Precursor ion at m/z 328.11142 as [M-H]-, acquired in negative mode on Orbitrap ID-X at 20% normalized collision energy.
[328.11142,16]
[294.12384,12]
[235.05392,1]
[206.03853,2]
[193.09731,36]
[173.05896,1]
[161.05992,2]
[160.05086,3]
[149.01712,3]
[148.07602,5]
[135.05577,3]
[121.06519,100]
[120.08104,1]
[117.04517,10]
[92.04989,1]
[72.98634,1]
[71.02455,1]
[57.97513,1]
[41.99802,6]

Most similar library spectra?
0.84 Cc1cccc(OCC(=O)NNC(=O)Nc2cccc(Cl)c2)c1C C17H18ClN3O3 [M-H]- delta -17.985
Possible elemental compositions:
C16H21ClFNO3 (-2.1 ppm), C9H18ClF2N7O2 (+2.6 ppm), C17H19N3O2S (-3.3 ppm); 27 CHNOPSFCl formulas within 5 ppm
What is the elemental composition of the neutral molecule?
C17H19N3O2S
State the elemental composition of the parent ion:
C17H18N3O2S-
Main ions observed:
193.09731 C10H13N2O2-, 148.07602 C9H10NO-, 121.06519 C8H9O-, 41.99802 CNO-
Which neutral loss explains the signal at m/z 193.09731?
C7H5NS
functional_groups:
amide, aniline nitrogen, benzene ring
Structure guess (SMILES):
Cc1ccc(C)c(OCC(=O)NNC(=S)Nc2ccccc2)c1
Name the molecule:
2-[(2,5-dimethylphenoxy)acetyl]-N-phenylhydrazinecarbothioamide
